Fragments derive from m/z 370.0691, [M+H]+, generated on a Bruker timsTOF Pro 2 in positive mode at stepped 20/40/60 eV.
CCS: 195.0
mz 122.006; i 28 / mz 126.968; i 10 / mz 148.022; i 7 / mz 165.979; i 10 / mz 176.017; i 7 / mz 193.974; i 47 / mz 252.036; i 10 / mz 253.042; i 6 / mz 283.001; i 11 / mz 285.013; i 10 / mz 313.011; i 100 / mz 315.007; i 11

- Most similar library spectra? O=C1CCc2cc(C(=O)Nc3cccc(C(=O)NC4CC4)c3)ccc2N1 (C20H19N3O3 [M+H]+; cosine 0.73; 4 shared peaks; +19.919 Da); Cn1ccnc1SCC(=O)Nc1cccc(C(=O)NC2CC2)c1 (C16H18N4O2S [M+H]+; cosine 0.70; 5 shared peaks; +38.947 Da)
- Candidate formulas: C18H15N3O2S2 (+3.4 ppm), C8H19ClF2N5O3PS (+4.2 ppm), C18H7F4N5 (-5.2 ppm); 144 CHNOPSFCl formulas within 10 ppm
- Formula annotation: C18H15N3O2S2
- What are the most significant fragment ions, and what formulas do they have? 313.011 C15H9N2O2S2+; 283.001 C14H7N2OS2+; 193.974 C8H4NOS2+; 165.979 C7H4NS2+
- Elucidated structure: O=C(NC1CC1)c1cccc(NC(=O)c2csc(-c3cccs3)n2)c1
- Any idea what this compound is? N-[3-(cyclopropylcarbamoyl)phenyl]-2-(thiophen-2-yl)-1,3-thiazole-4-carboxamide
